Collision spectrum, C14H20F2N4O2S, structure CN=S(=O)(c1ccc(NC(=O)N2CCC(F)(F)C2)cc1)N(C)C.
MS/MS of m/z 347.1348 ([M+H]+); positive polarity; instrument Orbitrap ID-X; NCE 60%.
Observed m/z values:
[56.013,0.050] [C2H2NO+], [59.029,0.067] [C3H4F+], [65.039,0.026], [86.040,0.078] [C4H5FN+], [94.029,0.062] [C5H4NO+], [114.035,0.107] [C5H5FNO+], [119.037,0.092], [120.045,0.032] [C7H6NO+], [134.042,0.608] [C5H6F2NO+], [144.081,0.029], [146.048,0.036], [147.056,1.000] [C8H7N2O+]
